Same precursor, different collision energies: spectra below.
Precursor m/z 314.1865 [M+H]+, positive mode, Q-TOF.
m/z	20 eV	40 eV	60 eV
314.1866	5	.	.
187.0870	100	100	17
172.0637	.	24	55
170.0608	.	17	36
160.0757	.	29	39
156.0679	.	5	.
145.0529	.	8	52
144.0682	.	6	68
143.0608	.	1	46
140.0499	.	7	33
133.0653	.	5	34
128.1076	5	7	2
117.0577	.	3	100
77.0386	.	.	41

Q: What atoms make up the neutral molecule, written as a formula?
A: C18H23N3O2
Q: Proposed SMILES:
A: c1(-c2n[nH]cc2CN2CCOC(C3CC3)C2)ccc(OC)cc1
